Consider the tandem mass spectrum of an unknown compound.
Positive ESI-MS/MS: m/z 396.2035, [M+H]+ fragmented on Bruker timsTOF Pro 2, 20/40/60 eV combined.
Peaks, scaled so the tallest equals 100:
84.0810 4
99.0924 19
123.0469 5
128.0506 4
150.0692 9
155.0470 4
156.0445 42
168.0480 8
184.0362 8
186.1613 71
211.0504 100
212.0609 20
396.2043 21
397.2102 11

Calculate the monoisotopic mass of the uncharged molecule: 395.1957. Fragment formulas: 186.1613 C9H20N3O+, 99.0924 C5H11N2+, 84.0810 C5H10N+. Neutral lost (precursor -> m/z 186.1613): C12H6N2O2. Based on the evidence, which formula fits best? C21H25N5O3. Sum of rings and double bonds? 12. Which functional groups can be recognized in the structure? amide, tertiary amine, benzene ring, piperazine, furan, pyrazole. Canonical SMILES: CC(C)NC(=O)CN1CCN(C(=O)c2c[nH]nc2-c2cc3ccccc3o2)CC1.
